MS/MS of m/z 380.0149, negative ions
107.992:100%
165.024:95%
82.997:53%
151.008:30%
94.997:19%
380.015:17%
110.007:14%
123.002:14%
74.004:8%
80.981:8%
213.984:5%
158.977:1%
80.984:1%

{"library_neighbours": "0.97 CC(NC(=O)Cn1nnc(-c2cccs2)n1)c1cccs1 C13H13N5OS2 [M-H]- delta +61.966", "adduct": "[M-H]-", "formula": "C15H13Cl2N5OS", "fragments": "151.008 C5H3N4S-, 82.997 C4H3S-, 80.981 C4HS-", "smiles": "O=C(Cn1nnc(-c2cccs2)n1)NCCc1ccc(Cl)cc1Cl", "instrument": "Bruker timsTOF Pro 2", "collision_energy": "stepped 20/40/60 eV", "ccs": "185.1"}
